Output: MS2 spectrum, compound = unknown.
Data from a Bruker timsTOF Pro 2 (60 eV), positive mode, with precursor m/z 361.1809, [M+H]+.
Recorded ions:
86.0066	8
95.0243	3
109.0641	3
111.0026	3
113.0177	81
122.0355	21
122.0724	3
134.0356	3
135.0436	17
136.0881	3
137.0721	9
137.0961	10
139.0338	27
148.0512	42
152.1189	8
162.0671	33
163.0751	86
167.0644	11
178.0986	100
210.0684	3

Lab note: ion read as [M+H]+, so M = 361.1809 - 1.0073 = 360.1736 Da.
Taking C17H24N6OS from the 65 candidates at 10 ppm (+1.1 ppm error, RDBE 9).
So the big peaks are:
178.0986 C9H12N3O+, loss of C8H13N3S
167.0644 C8H11N2S+, loss of C9H14N4O
162.0671 C8H8N3O+, loss of C9H17N3S
148.0512 C7H6N3O+, loss of C10H19N3S
139.0338 C6H7N2S+, loss of C11H18N4O
122.0355 C5H4N3O+, loss of C12H21N3S
113.0177 C4H5N2S+, loss of C13H20N4O
Fragment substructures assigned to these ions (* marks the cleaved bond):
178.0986 *C(=O)Nc1cnc(C(C)(C)C)nc1
167.0644 *C1CCN(c2nccs2)CC1
122.0355 *C(=O)Nc1cnc(*)nc1
Compound: CC(C)(C)c1ncc(NC(=O)NC2CCN(c3nccs3)CC2)cn1; Formula: C17H24N6OS
